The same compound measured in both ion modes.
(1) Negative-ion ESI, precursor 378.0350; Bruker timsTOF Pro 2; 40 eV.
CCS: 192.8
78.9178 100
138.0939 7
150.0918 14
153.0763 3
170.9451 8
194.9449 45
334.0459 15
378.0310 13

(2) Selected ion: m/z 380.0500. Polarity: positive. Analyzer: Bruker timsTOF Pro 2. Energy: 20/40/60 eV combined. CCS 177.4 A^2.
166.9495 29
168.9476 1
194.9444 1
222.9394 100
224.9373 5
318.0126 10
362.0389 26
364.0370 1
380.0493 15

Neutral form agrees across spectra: 379.0423 from 378.0350 as [M-H]-, 379.0427 from 380.0500 as [M+H]+.
1. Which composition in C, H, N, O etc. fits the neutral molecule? C17H18BrNO4
2. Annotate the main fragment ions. from the [M-H]- precursor, 334.0459 C16H17BrNO2-, 194.9449 C8H4BrO-, 150.0918 C9H12NO-, 138.0939 C8H12NO-, 78.9178 Br-
3. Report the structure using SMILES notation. C1CCN(C(=O)c2cc3cccc(Br)c3o2)CC1CCC(=O)O
